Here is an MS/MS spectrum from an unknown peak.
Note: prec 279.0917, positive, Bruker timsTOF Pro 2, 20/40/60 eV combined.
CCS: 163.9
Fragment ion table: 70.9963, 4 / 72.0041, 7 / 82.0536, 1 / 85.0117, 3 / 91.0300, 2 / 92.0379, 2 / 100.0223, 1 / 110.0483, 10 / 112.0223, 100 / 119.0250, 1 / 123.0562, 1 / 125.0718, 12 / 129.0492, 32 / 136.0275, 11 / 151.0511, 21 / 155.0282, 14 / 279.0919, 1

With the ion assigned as [M+H]+, the free molecule has mass 279.0917 - 1.0073 = 278.0844.
35 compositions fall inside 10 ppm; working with C12H14N4O2S (+2.4 ppm; RDBE 8).
My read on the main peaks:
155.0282 C6H7N2OS+, loss of C6H8N2O
151.0511 C7H7N2O2+, loss of C5H8N2S
136.0275 C6H4N2O2+, loss of C6H11N2S
129.0492 C5H9N2S+, loss of C7H6N2O2
125.0718 C6H9N2O+, loss of C6H6N2OS
112.0223 C5H6NS+, loss of C7H9N3O2
110.0483 C5H6N2O+, loss of C7H9N2OS
Fragment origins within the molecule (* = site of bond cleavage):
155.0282 *C(=O)NCc1nc(C)cs1
151.0511 *C(=O)Nc1cccnc1OC
136.0275 *Oc1ncccc1NC(*)=O
129.0492 *NCc1nc(C)cs1
The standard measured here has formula C12H14N4O2S and structure COc1ncccc1NC(=O)NCc1nc(C)cs1.
